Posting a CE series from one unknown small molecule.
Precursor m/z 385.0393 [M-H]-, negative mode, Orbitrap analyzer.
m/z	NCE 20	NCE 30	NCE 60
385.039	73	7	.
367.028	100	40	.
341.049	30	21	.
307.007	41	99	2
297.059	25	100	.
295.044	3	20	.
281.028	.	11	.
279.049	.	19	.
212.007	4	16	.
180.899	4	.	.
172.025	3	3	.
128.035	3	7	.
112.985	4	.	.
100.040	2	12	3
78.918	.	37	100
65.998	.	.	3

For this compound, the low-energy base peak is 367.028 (C15H16BrN2O4-) and the high-energy base peak is 78.918 (Br-).
{"formula": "C15H19BrN2O5", "smiles": "Cc1cc(C)c(NC(=O)CN(CC(=O)O)CC(=O)O)c(C)c1Br", "name": "Mebrofenin"}
